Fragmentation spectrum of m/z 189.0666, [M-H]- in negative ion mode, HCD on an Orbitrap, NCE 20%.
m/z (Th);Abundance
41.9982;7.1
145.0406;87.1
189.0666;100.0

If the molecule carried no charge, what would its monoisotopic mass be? 190.0742
Formula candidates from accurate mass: C10H10N2O2 (-1.8 ppm), C5H11ClN6 (+2.7 ppm)
Formula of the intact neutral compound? C10H10N2O2
Proposed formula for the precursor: C10H9N2O2-
Key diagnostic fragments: 41.9982 = cyanate
Which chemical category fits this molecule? Benzodiazines
Biosynthetic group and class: Alkaloids > Anthranilic acid alkaloids
Which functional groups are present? alcohol, benzene ring, pyrimidine
What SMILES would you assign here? CC(O)c1nc(=O)c2ccccc2[nH]1
Structure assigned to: Chrysogine
What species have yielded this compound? Penicillium chrysogenum, Gibberella pulicaris, Fusarium roseum
